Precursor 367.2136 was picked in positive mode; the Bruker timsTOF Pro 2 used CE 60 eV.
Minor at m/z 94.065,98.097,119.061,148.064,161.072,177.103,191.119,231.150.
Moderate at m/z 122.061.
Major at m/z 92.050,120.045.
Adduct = [M+H]+
Candidate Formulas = C16H29F3N4S (-0.5 ppm), C21H26N4O2 (+2.0 ppm), C19H31N2O3P (-2.5 ppm); 42 CHNOPSFCl formulas within 10 ppm
Formula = C21H26N4O2
Fragments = 122.061 C7H8NO+; 120.045 C7H6NO+; 94.065 C6H8N+; 92.050 C6H6N+
Smiles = Cc1cncc(C(=O)N2CC(C)(C)N(C(=O)c3cncc(C)c3)CC2C)c1
